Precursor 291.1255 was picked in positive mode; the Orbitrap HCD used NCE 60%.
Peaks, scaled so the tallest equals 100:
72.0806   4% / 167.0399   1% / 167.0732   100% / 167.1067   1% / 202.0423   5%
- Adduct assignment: [M+H]+
- What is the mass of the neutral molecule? 290.1186
- Which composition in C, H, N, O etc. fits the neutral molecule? C16H19ClN2O
- Assigned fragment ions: 202.0423 C12H9ClN+; 167.0732 C12H9N+; 72.0806 C4H10N+
- Best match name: carbinoxamine
- In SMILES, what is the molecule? CN(C)CCOC(c1ccc(Cl)cc1)c1ccccn1
